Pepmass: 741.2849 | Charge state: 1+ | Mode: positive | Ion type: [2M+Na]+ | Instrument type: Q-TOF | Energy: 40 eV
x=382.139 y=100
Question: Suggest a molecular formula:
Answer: C18H21N3O5
